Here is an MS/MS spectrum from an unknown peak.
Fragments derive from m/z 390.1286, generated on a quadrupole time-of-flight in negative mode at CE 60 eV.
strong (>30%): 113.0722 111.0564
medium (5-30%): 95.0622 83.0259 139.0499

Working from [M+HCOO]-: M = 390.1286 - 44.9982 = 345.1304 Da.
Formula: C15H18F3N3O3, +1.1 ppm, RDBE 7 (one of 66 candidates at 10 ppm).
Main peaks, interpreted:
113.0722 C5H9N2O-, loss of C11H10F3NO4
111.0564 C5H7N2O-, loss of C11H12F3NO4
Suggested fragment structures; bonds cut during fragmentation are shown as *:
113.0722 *NCC(=O)NC1CC1
111.0564 *NCC(=O)NC1CC1
The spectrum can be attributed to N-cyclopropyl-2-[({[4-methoxy-2-(trifluoromethyl)phenyl]methyl}carbamoyl)amino]acetamide, C15H18F3N3O3, COc1ccc(CNC(=O)NCC(=O)NC2CC2)c(C(F)(F)F)c1.
